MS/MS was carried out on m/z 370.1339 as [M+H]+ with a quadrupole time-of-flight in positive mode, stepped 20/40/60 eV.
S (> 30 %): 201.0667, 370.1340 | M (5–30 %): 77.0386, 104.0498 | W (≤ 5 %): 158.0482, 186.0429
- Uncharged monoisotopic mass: 369.1259
- Which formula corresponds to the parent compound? C18H19N5O2S
- What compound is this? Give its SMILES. COc1cn(-c2ccccc2)nc1C(=O)N1CCN(c2nccs2)CC1
